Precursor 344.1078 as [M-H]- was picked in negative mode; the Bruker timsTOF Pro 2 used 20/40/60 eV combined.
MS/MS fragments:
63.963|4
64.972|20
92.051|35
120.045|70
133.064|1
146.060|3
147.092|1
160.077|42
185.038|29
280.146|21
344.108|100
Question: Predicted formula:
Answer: C17H19N3O3S
Question: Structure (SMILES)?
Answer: Cc1ccc(CNS(=O)(=O)C2CN(C(=O)c3ccccc3)C2)cn1
